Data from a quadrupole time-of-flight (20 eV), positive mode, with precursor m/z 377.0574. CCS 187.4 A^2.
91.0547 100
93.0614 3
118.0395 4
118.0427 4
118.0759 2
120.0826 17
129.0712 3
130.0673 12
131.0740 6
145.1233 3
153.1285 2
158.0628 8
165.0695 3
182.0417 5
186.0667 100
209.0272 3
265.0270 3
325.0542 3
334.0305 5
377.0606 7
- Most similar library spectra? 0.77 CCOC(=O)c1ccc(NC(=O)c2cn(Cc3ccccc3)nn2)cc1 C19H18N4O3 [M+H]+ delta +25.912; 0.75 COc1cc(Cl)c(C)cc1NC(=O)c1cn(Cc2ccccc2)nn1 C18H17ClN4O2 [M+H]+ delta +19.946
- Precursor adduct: [M+H]+
- Elemental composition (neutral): C17H14Cl2N4O2
- Molecular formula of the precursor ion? C17H15Cl2N4O2+
- MS2 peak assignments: 91.0547 C7H7+
- Which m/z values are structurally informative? 91.0547 = benzyl/tropylium
- Which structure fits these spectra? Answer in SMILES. COc1cc(Cl)c(Cl)cc1NC(=O)c1cn(Cc2ccccc2)nn1
